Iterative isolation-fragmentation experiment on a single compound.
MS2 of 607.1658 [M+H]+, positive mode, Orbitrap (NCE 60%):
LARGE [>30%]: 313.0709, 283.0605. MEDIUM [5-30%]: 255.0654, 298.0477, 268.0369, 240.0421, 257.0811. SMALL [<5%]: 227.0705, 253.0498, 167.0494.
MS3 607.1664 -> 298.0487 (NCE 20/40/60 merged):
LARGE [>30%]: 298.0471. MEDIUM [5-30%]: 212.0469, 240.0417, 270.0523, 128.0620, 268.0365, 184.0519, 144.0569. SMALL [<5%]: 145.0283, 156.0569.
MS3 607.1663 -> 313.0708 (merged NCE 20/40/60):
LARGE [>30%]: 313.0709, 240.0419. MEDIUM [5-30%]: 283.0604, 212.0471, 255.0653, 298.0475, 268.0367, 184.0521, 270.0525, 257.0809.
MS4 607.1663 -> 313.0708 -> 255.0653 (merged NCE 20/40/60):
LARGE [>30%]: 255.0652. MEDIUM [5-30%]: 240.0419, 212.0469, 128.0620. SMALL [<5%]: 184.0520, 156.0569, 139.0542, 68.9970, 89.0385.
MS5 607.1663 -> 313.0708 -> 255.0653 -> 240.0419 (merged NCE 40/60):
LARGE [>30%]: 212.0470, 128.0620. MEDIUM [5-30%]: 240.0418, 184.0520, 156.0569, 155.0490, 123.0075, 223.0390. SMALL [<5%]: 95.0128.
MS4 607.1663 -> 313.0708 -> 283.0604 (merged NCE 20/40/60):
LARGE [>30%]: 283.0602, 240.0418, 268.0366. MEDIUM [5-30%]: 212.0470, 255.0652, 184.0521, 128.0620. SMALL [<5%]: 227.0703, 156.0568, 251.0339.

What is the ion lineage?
C28H31O15+ -(C12H21O9)-> C16H10O6+
C28H31O15+ -(C11H18O9)-> C17H13O6+ -(C2H2O2)-> C15H11O4+ -(CH3)-> C14H8O4+
C28H31O15+ -(C11H18O9)-> C17H13O6+ -(CH2O)-> C16H11O5+
FORMULA: C28H30O15
SMILES: COc1cc2c(=O)c(-c3ccc4c(c3)OCO4)coc2cc1OC1OC(COC2OCC(O)(CO)C2O)C(O)C(O)C1O
